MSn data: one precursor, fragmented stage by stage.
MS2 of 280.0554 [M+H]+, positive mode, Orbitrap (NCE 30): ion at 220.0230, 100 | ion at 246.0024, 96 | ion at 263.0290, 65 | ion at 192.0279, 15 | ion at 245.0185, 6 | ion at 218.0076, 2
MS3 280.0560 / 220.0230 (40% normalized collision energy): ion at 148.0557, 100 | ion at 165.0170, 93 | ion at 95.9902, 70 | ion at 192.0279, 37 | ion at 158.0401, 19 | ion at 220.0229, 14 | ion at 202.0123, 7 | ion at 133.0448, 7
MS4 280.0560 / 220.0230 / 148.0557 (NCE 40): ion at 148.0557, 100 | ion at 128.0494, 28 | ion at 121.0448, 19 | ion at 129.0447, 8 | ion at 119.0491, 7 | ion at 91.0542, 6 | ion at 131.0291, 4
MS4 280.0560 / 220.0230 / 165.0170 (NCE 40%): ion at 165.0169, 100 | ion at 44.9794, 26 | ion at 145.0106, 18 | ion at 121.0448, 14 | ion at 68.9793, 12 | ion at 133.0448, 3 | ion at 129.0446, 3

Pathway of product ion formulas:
C12H11FN3O2S+, minus CH4N2O gives C11H7FNOS+, minus C2HNO gives C9H6FS+
Determine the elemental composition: C12H10FN3O2S. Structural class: Thiophene carboxylic acids and derivatives. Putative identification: TPCA-1. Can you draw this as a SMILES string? c1(F)ccc(-c2cc(C(N)=O)c(NC(N)=O)s2)cc1.
